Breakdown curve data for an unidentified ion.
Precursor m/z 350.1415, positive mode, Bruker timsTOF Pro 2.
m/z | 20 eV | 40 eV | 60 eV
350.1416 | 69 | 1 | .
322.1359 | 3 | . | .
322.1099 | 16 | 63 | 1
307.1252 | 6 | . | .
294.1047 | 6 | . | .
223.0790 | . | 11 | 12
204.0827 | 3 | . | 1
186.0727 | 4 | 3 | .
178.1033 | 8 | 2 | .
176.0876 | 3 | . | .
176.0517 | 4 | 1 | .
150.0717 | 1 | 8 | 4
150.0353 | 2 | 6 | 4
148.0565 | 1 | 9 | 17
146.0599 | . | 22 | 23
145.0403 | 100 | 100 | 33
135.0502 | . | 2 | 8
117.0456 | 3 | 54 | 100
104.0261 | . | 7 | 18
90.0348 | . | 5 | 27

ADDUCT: [M+H]+
FORMULA: C19H16FN5O
SMILES: O=C(c1ccc(-n2cnnn2)cc1)N1CC2(CCC2)c2c(F)cccc21
